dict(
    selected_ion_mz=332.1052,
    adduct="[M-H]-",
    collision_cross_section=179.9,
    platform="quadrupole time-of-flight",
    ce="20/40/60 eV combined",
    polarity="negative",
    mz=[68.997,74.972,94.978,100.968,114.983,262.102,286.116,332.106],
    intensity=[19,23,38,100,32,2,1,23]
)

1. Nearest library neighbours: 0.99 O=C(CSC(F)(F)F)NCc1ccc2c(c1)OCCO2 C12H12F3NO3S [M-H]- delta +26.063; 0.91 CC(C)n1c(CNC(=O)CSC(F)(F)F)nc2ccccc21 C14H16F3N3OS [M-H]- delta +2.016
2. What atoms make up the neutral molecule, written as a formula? C14H18F3N3OS
3. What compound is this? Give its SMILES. Cc1cccc(N2CCC(NC(=O)CSC(F)(F)F)CC2)n1
